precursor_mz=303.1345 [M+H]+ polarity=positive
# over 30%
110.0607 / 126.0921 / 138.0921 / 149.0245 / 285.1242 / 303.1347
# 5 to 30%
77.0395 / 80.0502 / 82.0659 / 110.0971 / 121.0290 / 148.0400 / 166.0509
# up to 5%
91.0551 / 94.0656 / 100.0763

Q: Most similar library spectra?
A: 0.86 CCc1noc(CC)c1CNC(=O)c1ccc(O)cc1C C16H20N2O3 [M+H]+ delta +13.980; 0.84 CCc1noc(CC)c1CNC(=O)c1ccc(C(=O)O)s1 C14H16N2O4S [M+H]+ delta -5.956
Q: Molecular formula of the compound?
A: C16H18N2O4
Q: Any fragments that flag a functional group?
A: 77.0395 = phenyl
Q: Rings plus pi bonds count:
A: 9
Q: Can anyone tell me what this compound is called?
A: 3-{[(3,5-diethyl-1,2-oxazol-4-yl)methyl]carbamoyl}benzoic acid
Q: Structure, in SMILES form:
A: CCc1noc(CC)c1CNC(=O)c1cccc(C(=O)O)c1
Q: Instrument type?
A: Bruker timsTOF Pro 2
Q: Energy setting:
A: 20/40/60 eV combined
Q: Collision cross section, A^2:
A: 175.7
